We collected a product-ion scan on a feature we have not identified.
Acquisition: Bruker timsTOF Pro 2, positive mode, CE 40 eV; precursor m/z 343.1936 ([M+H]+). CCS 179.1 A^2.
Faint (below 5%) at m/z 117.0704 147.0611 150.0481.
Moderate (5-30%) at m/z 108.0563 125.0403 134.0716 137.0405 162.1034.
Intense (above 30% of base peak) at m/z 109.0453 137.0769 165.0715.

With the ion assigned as [M+H]+, the free molecule has mass 343.1936 - 1.0073 = 342.1863.
formula_candidates=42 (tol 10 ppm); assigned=C19H23FN4O; error=+2.1 ppm; rdbe=10
MS2 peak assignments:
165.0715 C10H10FO+, loss of C9H14N4
137.0769 C9H10F+, loss of C10H14N4O
137.0405 C8H6FO+, loss of C11H18N4
134.0716 C7H8N3+, loss of C12H16FNO
125.0403 C7H6FO+, loss of C12H18N4
117.0704 C9H9+, loss of C10H15FN4O
109.0453 C7H6F+, loss of C12H18N4O; fluorobenzyl
Answer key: N-(7-fluoro-2,3,4,5-tetrahydro-1-benzoxepin-5-yl)-1-(pyrimidin-2-yl)piperidin-4-amine (C19H23FN4O); SMILES Fc1ccc2c(c1)C(NC1CCN(c3ncccn3)CC1)CCCO2
